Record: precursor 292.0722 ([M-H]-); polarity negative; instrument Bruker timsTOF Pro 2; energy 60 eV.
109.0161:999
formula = C11H12ClN7O
fragments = 109.0161 C3HN4O-
smiles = O=C(Nc1nnc[nH]1)c1nc(N2CCCC2)ncc1Cl
